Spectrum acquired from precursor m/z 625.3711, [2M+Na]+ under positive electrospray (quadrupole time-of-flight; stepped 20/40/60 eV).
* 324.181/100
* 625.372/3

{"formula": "C16H23N5O"}
